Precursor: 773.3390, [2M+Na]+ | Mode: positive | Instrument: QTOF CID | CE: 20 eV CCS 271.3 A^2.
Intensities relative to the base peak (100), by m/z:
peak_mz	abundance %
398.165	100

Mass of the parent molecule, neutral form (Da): 375.1747. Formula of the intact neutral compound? C23H22FN3O. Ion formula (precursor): C46H44F2N6NaO2+.
